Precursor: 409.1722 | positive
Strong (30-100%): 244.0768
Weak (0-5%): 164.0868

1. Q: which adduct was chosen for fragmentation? [M+H]+
2. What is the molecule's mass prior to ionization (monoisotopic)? 408.1649
3. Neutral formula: C24H22F2N2O2
4. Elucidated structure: c1(C(N)=O)ccc(Oc2ccc(CN3CCCC3c3cccc(F)c3)cc2)c(F)c1
5. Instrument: Orbitrap ID-X
6. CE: 30% (normalized)
